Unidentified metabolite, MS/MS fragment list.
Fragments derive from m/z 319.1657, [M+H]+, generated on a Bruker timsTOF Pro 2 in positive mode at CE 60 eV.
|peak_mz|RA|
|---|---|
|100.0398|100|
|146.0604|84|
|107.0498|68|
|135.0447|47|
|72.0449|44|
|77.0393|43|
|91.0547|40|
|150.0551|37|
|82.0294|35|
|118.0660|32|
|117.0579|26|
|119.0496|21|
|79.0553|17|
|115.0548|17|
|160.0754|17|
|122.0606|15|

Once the [M+H]+ adduct is accounted for, M = 319.1657 - 1.0073 = 318.1584 Da.
10 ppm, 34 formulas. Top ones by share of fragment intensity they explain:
C17H22N2O4 +1.5 ppm, 100%
C11H23N6O3P +4.7 ppm, 84%
C15H19FN6O -6.3 ppm, 100%
C13H18N8O2 +9.9 ppm, 100%
Fragment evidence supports C17H22N2O4 and C13H18N8O2 equally; accepted formula C17H22N2O4 at +1.5 ppm with RDBE 8.
Identify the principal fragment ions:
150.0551 C8H8NO2+, loss of C9H15NO2
146.0604 C9H8NO+, loss of C8H15NO3
135.0447 C8H7O2+, loss of C9H16N2O2
107.0498 C7H7O+, loss of C10H16N2O3
100.0398 C4H6NO2+, loss of C13H17NO2
91.0547 C7H7+, loss of C10H16N2O4
82.0294 C4H4NO+, loss of C13H19NO3
77.0393 C6H5+, loss of C11H18N2O4; phenyl
72.0449 C3H6NO+, loss of C14H17NO3
Which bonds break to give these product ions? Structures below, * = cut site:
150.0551 *Nc1cc(C(=O)O)ccc1C
146.0604 *CC(=O)Nc1cc(*)ccc1C
135.0447 *c1cc(C(=O)O)ccc1C
91.0547 *c1ccc(C)c(*)c1
Structure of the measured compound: 3-[3-(cyclopentylcarbamoyl)propanamido]-4-methylbenzoic acid, C17H22N2O4, C1CCCC1NC(=O)CCC(=O)Nc1cc(C(=O)O)ccc1C.
A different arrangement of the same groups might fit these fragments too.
